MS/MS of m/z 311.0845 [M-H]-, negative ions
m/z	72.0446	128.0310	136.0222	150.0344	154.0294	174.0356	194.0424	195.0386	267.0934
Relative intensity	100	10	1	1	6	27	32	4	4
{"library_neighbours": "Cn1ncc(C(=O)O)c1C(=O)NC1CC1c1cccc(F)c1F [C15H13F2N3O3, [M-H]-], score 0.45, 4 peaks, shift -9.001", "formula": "C14H14F2N2O4", "fragments": "267.0934 C13H13F2N2O2-, 195.0386 C9H5F2N2O-, 194.0424 C10H6F2NO-, 174.0356 C10H5FNO-, 154.0294 C10H4NO-, 128.0310 C6H4F2N-, 72.0446 C3H6NO-", "groups": "carboxylic acid; amide; lactam; benzene ring; aryl fluoride", "smiles": "CC(C(=O)O)C(=O)NC1CC(=O)N(c2c(F)cccc2F)C1", "instrument": "Bruker timsTOF Pro 2", "collision_energy": "20/40/60 eV combined", "ccs": "182.1"}
